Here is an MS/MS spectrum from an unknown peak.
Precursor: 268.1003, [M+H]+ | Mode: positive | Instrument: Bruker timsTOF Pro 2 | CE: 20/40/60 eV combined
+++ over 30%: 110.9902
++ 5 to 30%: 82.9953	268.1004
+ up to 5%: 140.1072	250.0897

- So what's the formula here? C13H17NO3S
- Proposed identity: 3-[1-(thiophene-3-carbonyl)piperidin-3-yl]propanoic acid
- 2D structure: O=C(O)CCC1CCCN(C(=O)c2ccsc2)C1
